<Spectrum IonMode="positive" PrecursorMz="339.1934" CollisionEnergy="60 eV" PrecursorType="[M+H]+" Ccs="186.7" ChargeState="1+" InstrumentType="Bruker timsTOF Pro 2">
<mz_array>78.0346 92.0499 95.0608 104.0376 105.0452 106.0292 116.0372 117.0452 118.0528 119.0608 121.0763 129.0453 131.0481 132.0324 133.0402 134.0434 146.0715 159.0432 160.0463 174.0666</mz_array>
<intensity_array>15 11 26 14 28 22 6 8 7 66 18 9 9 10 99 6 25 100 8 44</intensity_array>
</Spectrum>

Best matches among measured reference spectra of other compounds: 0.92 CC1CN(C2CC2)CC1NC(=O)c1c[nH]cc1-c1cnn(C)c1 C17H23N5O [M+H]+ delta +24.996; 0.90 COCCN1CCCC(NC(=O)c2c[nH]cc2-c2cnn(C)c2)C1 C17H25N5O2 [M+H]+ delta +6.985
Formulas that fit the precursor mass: C18H22N6O (+1.8 ppm), C10H23F5N6O (+2.3 ppm), C14H30N2O5S (-4.2 ppm); 36 CHNOPSFCl formulas within 10 ppm
Which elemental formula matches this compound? C18H22N6O
Tentative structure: Cn1cc(-c2c[nH]cc2C(=O)N2CCC(c3ccnn3C)CC2)cn1
